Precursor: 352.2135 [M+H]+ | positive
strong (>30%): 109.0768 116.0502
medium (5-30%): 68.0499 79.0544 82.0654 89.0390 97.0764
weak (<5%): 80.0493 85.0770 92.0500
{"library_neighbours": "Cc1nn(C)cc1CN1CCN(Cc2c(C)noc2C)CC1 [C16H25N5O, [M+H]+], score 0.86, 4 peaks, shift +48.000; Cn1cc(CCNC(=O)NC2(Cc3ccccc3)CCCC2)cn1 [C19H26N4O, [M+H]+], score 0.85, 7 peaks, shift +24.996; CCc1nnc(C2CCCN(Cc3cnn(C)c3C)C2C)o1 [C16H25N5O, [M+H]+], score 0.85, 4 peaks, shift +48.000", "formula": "C20H25N5O", "fragments": "116.0502 C8H6N+; 109.0768 C6H9N2+; 89.0390 C7H5+; 82.0654 C5H8N+; 68.0499 C4H6N+", "smiles": "C1(C)CN(Cc2ccc(C#N)cc2)CCN1C(=O)Cn1nc(C)cc1C", "instrument": "Bruker timsTOF Pro 2", "collision_energy": "60 eV", "ccs": "198.1"}
